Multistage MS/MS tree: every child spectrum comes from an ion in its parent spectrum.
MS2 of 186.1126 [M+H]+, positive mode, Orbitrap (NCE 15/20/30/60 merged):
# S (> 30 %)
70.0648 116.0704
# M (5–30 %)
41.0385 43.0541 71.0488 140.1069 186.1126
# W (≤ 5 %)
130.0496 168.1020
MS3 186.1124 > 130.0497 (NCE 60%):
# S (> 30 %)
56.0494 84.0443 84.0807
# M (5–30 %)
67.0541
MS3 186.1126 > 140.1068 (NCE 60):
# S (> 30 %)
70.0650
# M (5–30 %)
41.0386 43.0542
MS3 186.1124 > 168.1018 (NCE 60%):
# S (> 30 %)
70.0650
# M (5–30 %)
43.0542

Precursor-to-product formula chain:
C9H16NO3+ -(C4H8)-> C5H8NO3+
C9H16NO3+ -(CH2O2)-> C8H14NO+
C9H16NO3+ -(H2O)-> C9H14NO2+
FORMULA: C9H15NO3
SMILES: CC(C)C(=O)N1CCCC1C(=O)O
